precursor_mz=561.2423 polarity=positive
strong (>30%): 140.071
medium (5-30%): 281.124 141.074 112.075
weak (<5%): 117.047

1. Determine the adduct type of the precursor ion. [2M+H]+
2. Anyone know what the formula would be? C12H16N4O4
3. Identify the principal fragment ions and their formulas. 281.124 C12H17N4O4+, 140.071 C7H10NO2+, 112.075 C6H10NO+
4. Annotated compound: 2-{4-[2-(2-oxopiperidin-1-yl)acetamido]-1H-pyrazol-1-yl}acetic acid
5. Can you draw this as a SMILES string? O=C(O)Cn1cc(NC(=O)CN2CCCCC2=O)cn1
6. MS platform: Bruker timsTOF Pro 2
7. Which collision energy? 40 eV
8. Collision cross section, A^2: 229.2
